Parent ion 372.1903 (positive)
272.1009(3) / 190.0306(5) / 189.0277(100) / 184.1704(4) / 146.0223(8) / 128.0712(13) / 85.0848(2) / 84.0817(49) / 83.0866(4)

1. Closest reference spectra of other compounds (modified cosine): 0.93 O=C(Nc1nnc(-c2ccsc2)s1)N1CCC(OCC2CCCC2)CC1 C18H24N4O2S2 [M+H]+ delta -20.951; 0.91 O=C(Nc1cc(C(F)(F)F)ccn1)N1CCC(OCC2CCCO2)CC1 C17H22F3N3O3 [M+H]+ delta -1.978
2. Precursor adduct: [M+H]+
3. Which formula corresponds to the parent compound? C18H24F3N3O2
4. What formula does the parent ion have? C18H25F3N3O2+
5. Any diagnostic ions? 84.0817 = tetrahydropyridinium (piperidine type)
6. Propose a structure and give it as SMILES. O=C(Nc1cc(C(F)(F)F)ccn1)N1CCC(OCC2CCCC2)CC1
7. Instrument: Bruker timsTOF Pro 2
8. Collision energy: 40 eV
9. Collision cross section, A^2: 194.2
